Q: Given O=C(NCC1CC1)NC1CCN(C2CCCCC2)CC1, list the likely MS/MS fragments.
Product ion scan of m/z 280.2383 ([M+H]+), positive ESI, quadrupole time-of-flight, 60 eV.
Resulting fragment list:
84.0819 100 C5H10N+
83.0867 35 C6H11+
82.0663 18 C5H8N+
127.0869 10 C6H11N2O+
166.1601 9 C11H20N+
164.1418 4
98.0971 4 C6H12N+
124.1121 3 C8H14N+
79.0564 3 C6H7+
Ion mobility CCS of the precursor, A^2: 173.2
